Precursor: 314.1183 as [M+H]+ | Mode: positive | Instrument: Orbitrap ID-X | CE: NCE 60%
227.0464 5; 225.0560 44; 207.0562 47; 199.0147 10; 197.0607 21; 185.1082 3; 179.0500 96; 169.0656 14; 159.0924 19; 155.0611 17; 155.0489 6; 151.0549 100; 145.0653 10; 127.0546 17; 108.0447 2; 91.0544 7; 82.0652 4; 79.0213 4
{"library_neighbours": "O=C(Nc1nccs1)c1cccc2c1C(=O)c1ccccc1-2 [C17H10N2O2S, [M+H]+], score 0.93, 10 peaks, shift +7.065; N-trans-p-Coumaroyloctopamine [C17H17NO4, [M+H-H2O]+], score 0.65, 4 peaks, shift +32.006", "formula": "C21H15NO2", "fragments": "179.0500 C13H7O+, 151.0549 C12H7+, 91.0544 C7H7+", "groups": "amide; ketone; benzene ring", "smiles": "Cc1cccc(NC(=O)c2cccc3c2C(=O)c2ccccc2-3)c1"}
